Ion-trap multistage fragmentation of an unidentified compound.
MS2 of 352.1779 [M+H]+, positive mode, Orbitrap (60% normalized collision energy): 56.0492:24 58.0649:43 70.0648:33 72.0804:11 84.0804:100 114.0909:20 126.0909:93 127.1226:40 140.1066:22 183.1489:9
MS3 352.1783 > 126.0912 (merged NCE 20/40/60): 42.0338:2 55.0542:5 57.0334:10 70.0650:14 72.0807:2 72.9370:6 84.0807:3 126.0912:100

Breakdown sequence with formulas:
C18H27ClN3O2+ -(C11H15ClN2O)-> C7H12NO+
- Neutral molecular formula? C18H26ClN3O2
- Proposed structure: N(C(=O)C(C)N1CCCN(C(=O)CC)CC1)c1cccc(Cl)c1C
